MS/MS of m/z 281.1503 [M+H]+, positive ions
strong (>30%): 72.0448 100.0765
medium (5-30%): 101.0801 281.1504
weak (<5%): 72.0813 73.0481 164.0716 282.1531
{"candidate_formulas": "C14H26ClFS (+0.9 ppm), C11H21FN2O5 (-1.5 ppm), C14H20N2O4 (+2.6 ppm), C14H21ClN4 (-8.7 ppm); 19 CHNOPSFCl formulas within 10 ppm", "formula": "C14H20N2O4", "fragments": "164.0716 C9H10NO2+; 100.0765 C5H10NO+; 72.0448 C3H6NO+", "smiles": "O=C(OCCC(=O)N(C)C)c1noc2c1CCCCC2", "instrument": "Bruker timsTOF Pro 2", "collision_energy": "20/40/60 eV combined", "ccs": "164.8"}
